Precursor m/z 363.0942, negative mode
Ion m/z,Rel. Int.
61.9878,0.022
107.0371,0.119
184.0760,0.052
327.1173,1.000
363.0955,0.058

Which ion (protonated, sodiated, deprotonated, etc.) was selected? [M+Cl]-. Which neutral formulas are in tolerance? C18H20N2O2S (+0.8 ppm), C13H23F2O5P (-1.0 ppm), C26H16 (-1.2 ppm), C15H18F6O (-4.2 ppm), C12H23Cl2FN4O (+4.6 ppm); 30 CHNOPSFCl formulas within 5 ppm. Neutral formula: C18H20N2O2S. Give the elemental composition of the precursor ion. C18H20ClN2O2S-. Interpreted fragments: 327.1173 C18H19N2O2S-; 184.0760 C12H10NO-. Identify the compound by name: 1-(4-phenoxyphenyl)-3-(tetrahydrofuran-2-ylmethyl)thiourea. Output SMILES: S=C(NCC1CCCO1)Nc1ccc(Oc2ccccc2)cc1. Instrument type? Orbitrap ID-X. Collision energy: stepped or merged NCE 15/20/60.
